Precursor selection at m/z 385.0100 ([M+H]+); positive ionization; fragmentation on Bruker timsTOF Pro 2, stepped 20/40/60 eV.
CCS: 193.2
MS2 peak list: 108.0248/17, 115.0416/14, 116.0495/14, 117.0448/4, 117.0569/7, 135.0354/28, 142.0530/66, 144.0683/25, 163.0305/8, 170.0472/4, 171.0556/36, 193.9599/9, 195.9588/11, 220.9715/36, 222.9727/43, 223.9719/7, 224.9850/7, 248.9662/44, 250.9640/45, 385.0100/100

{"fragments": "248.9662 C10H6BrN2O+, 171.0556 C10H7N2O+, 163.0305 C8H4FN2O+, 144.0683 C9H8N2+, 142.0530 C9H6N2+, 135.0354 C7H4FN2+, 117.0448 C7H5N2+, 108.0248 C6H3FN+", "formula": "C17H10BrFN4O", "smiles": "N#Cc1ccc(NC(=O)c2cccc(-n3cc(Br)cn3)c2)c(F)c1"}
